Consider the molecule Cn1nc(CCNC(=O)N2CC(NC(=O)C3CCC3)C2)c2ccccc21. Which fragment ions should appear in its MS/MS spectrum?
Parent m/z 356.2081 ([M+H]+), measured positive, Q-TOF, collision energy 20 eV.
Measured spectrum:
strong (>30%): 155.1187 [C8H15N2O+] 176.1193 [C10H14N3+] 181.0980 [C9H13N2O2+] 356.2084 [C19H26N5O2+]
medium (5-30%): 159.0927 [C10H11N2+] 202.0983 [C11H12N3O+]
weak (<5%): 274.1672 [C14H20N5O+]
CCS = 181.4
